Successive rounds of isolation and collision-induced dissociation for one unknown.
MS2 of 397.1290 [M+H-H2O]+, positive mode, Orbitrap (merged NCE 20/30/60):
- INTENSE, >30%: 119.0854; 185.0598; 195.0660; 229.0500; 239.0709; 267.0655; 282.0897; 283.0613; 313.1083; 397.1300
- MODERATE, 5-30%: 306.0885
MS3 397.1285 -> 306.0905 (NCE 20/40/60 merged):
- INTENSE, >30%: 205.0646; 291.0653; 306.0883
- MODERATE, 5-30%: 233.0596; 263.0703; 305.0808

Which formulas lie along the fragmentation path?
C22H21O7+ -(C3H7O3)-> C19H14O4+
- Proposed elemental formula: C22H22O8
- Report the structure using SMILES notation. COc1cc(C2c3cc4c(cc3C(O)C3COC(=O)C23)OCO4)cc(OC)c1OC
